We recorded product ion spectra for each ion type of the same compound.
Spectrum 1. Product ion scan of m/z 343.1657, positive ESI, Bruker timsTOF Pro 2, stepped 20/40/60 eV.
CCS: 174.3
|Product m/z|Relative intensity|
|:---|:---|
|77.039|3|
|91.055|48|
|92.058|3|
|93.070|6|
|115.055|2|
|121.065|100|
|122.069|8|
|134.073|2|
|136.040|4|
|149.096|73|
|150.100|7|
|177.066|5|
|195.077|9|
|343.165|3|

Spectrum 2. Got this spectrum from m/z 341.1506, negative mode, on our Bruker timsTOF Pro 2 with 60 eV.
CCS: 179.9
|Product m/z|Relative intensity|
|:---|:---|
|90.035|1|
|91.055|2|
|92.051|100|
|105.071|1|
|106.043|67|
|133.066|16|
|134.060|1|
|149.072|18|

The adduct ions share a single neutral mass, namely 342.1584 from 343.1657 as [M+H]+; 342.1579 from 341.1506 as [M-H]-.
Formula	C19H22N2O4
Fragments	from the [M+H]+ precursor, 195.077 C9H11N2O3+, 149.096 C10H13O+, 121.065 C8H9O+, 93.070 C7H9+, 91.055 C7H7+
Smiles	COc1ccccc1CC(C)N(C)C(=O)c1ccc(C(=O)O)c(C)n1
